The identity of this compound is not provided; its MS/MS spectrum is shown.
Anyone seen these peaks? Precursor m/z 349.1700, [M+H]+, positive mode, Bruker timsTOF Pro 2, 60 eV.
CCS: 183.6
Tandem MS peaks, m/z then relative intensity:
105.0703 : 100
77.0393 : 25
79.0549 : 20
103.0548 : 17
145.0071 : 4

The [M+H]+ assignment implies a neutral mass of 349.1700 - 1.0073 = 348.1627 Da.
Elemental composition C17H24N4O2S (+2.1 ppm, RDBE 8), picked from 57 formulas within 10 ppm.
Taking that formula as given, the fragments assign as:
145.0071 C4H5N2O2S+, loss of C13H20N2
105.0703 C8H9+, loss of C9H16N4O2S
103.0548 C8H7+, loss of C9H18N4O2S
79.0549 C6H7+, loss of C11H18N4O2S
77.0393 C6H5+, loss of C11H20N4O2S; phenyl
Bond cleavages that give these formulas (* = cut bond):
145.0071 *S(=O)(=O)c1cnn(C)c1
105.0703 *Cc1ccccc1C
103.0548 *Cc1ccccc1C
79.0549 *c1ccccc1*
What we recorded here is 1-[(1-methyl-1H-pyrazol-4-yl)sulfonyl]-N-[(2-methylphenyl)methyl]piperidin-4-amine, with formula C17H24N4O2S and SMILES Cc1ccccc1CNC1CCN(S(=O)(=O)c2cnn(C)c2)CC1.
